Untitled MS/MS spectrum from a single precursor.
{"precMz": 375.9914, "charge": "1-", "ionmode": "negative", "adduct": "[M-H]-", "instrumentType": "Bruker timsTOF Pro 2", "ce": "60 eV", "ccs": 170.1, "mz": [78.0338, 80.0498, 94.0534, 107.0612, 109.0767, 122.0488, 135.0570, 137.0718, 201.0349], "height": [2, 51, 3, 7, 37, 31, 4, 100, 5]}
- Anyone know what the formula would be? C13H13Cl2N3O4S
- Give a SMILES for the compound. CNC(=O)c1cc(S(=O)(=O)Nc2cc(Cl)c(Cl)cc2O)cn1C
